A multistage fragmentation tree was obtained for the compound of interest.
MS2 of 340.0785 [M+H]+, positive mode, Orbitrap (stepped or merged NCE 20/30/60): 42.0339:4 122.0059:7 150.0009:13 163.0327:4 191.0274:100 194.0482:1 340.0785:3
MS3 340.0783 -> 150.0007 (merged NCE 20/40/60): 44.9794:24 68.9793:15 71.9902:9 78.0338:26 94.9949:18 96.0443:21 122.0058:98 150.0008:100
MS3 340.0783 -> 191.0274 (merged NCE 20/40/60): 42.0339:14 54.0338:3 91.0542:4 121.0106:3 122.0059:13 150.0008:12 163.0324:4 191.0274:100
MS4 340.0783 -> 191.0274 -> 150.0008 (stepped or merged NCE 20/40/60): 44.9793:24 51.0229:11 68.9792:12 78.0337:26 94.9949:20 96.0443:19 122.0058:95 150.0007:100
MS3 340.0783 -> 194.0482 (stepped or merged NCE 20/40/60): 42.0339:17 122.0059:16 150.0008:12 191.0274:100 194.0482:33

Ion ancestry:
C14H18N3O3S2+ -(C5H11NO2S)-> C9H7N2OS+ -(C2H3N)-> C7H4NOS+
What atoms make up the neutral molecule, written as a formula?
C14H17N3O3S2
What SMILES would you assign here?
Cn1cc(C(=O)N2CCC(S(C)(=O)=O)C2)c(-c2cccs2)n1
